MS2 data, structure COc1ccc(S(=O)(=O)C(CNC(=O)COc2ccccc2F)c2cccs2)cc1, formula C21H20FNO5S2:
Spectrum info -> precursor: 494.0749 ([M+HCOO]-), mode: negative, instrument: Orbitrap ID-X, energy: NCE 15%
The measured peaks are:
> 30 %: 148.0396 168.0457 267.0145 [C12H11O3S2-]
5–30 %: 44.9977 171.0114 [C7H7O3S-] 448.0686 [C21H19FNO5S2-]
≤ 5 %: 120.0448 [C7H6NO-]
